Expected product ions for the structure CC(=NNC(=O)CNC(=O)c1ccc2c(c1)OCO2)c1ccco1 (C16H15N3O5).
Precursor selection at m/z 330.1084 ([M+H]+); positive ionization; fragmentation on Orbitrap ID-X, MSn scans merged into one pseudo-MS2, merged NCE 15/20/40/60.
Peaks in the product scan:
{53.0385, 41}
{56.0494, 2}
{57.0446, 16} [C2H5N2+]
{65.0384, 28} [C5H5+]
{80.0493, 9} [C5H6N+]
{81.0334, 57} [C5H5O+]
{94.0287, 4} [C5H4NO+]
{97.0759, 15} [C5H9N2+]
{108.0442, 12} [C6H6NO+]
{121.0282, 10} [C7H5O2+]
{125.0707, 96} [C6H9N2O+]
{139.0388, 3}
{149.0232, 100} [C8H5O3+]
{178.0497, 4} [C9H8NO3+]
{206.0448, 21} [C10H8NO4+]
{330.1084, 11} [C16H16N3O5+]
